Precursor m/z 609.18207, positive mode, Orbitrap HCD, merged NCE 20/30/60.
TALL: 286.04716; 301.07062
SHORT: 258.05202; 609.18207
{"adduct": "[M+H]+", "candidate_formulas": "C28H32O15 (+1.1 ppm), C18H29F5N10O4S2 (+2.2 ppm), C39H26F2N2OS (+2.3 ppm), C32H30ClFN2O7 (+3.7 ppm), C17H34F2N2O19 (+4.0 ppm); 473 CHNOPSFCl formulas within 5 ppm", "formula": "C28H32O15", "class": "Phenylpropanoids and polyketides > Flavonoids", "np_class": "Shikimates and Phenylpropanoids / Flavonoids", "groups": "phenol, alcohol, methoxy, glycoside, benzene ring", "smiles": "COc1ccc(-c2cc(=O)c3c(O)cc(OC4OC(CO)C(O)C(O)C4OC4OC(C)C(O)C(O)C4O)cc3o2)cc1O", "name": "Neodiosmin", "main_genus": "Citrus"}
